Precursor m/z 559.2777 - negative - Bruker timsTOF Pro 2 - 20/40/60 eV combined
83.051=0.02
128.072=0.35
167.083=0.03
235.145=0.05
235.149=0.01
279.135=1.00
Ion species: [2M-H]-. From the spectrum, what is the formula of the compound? C14H20N2O4. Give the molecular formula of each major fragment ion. 279.135 C14H19N2O4-; 235.145 C13H19N2O2-; 128.072 C6H10NO2-. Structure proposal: Cc1noc(C)c1C(C)C(=O)NC(C)(C(=O)O)C1CC1.
